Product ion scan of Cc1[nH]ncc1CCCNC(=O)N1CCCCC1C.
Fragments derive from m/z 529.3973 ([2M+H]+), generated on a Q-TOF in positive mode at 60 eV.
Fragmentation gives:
<peaks>
83.0867 9 <C6H11+>
98.0974 7 <C6H12N+>
100.1130 100 <C6H14N+>
126.0919 57 <C7H12NO+>
166.0987 7 <C8H12N3O+>
</peaks>
Collision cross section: 237.3
